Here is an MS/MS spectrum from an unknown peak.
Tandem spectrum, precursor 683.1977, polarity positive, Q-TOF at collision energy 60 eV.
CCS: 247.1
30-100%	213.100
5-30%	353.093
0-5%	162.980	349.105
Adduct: [2M+Na]+
Precursor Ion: C34H36N4NaO6S2+
Formula: C17H18N2O3S
Rdbe: 10
Smiles: CN(Cc1ccsc1C(=O)O)C1CCN(c2ccccc2)C1=O
